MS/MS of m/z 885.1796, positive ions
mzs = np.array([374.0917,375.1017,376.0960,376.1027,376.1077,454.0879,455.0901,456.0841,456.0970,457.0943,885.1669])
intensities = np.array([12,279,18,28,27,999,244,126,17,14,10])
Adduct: [2M+Na]+
Neutral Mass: 431.0973
Formula: C20H21N3O4S2
Precursor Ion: C40H42N6NaO8S4+
Instrument: Bruker timsTOF Pro 2
Collision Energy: 20/40/60 eV combined
Ccs: 278.8
